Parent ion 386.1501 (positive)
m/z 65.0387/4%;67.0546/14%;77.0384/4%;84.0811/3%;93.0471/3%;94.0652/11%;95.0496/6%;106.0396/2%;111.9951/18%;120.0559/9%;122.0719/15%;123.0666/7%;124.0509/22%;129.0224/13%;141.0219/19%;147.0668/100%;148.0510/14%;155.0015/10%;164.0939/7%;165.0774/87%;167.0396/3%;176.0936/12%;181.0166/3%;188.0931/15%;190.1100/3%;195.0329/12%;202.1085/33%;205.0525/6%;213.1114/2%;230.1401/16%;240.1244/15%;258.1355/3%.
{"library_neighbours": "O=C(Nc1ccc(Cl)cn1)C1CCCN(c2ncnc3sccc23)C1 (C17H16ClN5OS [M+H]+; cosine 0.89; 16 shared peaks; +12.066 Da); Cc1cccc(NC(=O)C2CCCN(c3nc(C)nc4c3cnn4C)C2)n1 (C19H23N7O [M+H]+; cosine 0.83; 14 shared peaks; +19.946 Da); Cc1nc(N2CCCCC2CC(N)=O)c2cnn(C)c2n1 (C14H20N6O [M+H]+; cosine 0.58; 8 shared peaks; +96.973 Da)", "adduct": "[M+H]+", "formula": "C18H20ClN7O", "rdbe": "12", "smiles": "Cc1nc(N2CCCC(C(=O)Nc3ccc(Cl)cn3)C2)c2cnn(C)c2n1", "instrument": "Bruker timsTOF Pro 2", "collision_energy": "60 eV", "ccs": "193.6"}
